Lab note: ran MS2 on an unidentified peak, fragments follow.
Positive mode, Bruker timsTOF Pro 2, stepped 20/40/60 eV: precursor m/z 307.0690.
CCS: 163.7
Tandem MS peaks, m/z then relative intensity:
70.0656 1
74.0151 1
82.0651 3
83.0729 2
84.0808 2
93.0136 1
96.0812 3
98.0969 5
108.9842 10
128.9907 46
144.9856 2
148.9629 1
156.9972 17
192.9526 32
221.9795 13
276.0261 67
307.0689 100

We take [M+H]+, so the intact neutral weighs 307.0690 - 1.0073 = 306.0617 Da.
Formula: C12H16ClFN2O2S, +4.0 ppm, RDBE 5 (one of 78 candidates at 10 ppm).
Fragment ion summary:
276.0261 C11H12ClFNO2S+, loss of methylamine (CH5N)
221.9795 C7H6ClFNO2S+, loss of C5H11N
192.9526 C6H3ClFO2S+, loss of C6H14N2
128.9907 C6H3ClF+, loss of C6H14N2O2S
108.9842 C6H2Cl+, loss of C6H15FN2O2S
98.0969 C6H12N+, loss of C6H5ClFNO2S
Assign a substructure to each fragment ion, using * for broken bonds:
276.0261 *CC1CCCN1S(=O)(=O)c1cccc(Cl)c1F
221.9795 *CN(*)S(=O)(=O)c1cccc(Cl)c1F
192.9526 *S(=O)(=O)c1cccc(Cl)c1F
128.9907 *c1cccc(Cl)c1F
Best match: CNCC1CCCN1S(=O)(=O)c1cccc(Cl)c1F [C12H16ClFN2O2S]
Positional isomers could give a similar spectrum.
